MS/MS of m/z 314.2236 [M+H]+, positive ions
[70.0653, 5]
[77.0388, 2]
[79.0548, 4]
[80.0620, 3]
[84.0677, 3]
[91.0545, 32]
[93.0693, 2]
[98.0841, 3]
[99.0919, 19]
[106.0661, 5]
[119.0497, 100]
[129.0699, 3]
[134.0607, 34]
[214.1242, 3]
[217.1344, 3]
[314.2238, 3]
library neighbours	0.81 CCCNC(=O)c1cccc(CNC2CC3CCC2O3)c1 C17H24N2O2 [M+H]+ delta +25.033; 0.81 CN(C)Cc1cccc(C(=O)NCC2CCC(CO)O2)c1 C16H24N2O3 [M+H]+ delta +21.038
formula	C19H27N3O
precursor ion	C19H28N3O+
fragments	134.0607 C8H8NO+; 119.0497 C8H7O+; 106.0661 C7H8N+; 99.0919 C5H11N2+; 91.0545 C7H7+
diagnostic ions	91.0545 = benzyl/tropylium
smiles	CN1CCN(Cc2cccc(C(=O)NC3CC=CCC3)c2)CC1
instrument	Bruker timsTOF Pro 2
collision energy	40 eV
ccs	187.7
